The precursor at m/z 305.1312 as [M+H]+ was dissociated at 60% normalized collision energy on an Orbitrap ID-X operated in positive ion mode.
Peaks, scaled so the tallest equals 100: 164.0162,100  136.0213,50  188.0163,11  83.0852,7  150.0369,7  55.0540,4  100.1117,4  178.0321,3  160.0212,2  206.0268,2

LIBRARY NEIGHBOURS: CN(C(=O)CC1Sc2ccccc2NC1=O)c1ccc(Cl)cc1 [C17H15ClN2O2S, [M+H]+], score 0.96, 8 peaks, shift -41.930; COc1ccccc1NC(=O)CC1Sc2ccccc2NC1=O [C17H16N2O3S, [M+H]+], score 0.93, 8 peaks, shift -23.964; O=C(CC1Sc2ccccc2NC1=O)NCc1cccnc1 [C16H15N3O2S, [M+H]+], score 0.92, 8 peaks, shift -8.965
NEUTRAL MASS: 304.1245
CANDIDATE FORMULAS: C16H20N2O2S (-2.1 ppm), C16H17F5 (-3.7 ppm), C11H23F2O5P (-3.9 ppm), C12H23ClF2O4 (-4.5 ppm); 23 CHNOPSFCl formulas within 5 ppm
FORMULA: C16H20N2O2S
PRECURSOR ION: C16H21N2O2S+
FRAGMENTS: 188.0163 C10H6NOS+, 178.0321 C9H8NOS+, 164.0162 C8H6NOS+, 150.0369 C8H8NS+, 136.0213 C7H6NS+, 100.1117 C6H14N+, 83.0852 C6H11+, 55.0540 C4H7+
SMILES: O=C(CC1Sc2ccccc2NC1=O)NC1CCCCC1
